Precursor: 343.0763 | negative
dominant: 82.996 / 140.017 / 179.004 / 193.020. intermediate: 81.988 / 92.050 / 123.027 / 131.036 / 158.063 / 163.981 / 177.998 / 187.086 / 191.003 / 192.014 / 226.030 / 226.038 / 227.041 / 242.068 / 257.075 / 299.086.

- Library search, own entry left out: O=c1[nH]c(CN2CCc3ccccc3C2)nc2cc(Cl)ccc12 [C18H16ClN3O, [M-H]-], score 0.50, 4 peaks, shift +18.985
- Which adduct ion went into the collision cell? [M-H]-
- How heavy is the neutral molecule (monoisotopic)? 344.0831
- Which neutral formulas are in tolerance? C17H16N2O4S (+1.4 ppm), C14H17FN2O5S (-1.9 ppm), C19H18Cl2N2 (-3.3 ppm), C13H15F2N4O3P (-4.1 ppm); 102 CHNOPSFCl formulas within 10 ppm
- Formula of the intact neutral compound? C17H16N2O4S
- Molecular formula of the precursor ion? C17H15N2O4S-
- Double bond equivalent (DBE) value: 11
- Write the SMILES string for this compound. CN(C(=O)c1ccc(C(=O)O)s1)C1CCN(c2ccccc2)C1=O
- MS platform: Bruker timsTOF Pro 2
- CE: 40 eV
- CCS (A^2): 196.1
